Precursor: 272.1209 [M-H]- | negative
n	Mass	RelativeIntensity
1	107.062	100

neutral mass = 273.1277
candidate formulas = C15H16FN3O (+1.6 ppm), C10H16F5N3 (+6.4 ppm), C10H19N5O2S (+8.2 ppm), C9H21ClFN3O3 (+9.6 ppm); 16 CHNOPSFCl formulas within 10 ppm
formula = C15H16FN3O
fragments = 107.062 C6H7N2-
smiles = Cc1cnccc1NC(=O)NCCc1cccc(F)c1
instrument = Bruker timsTOF Pro 2
collision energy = 60 eV
ccs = 167.4
